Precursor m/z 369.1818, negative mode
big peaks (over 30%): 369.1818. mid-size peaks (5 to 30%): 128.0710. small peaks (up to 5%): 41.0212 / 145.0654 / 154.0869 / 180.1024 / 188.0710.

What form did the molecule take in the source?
[M-H]-
Molecular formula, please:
C21H26N2O4
What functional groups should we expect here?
carboxylic acid; amide; tertiary amine; benzene ring; furan
Canonical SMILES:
Cc1cc2occ(C(=O)NC3CC(N(CC(=O)O)CC4CC4)C3)c2cc1C
Which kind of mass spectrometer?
Orbitrap ID-X
Energy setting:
NCE 20%
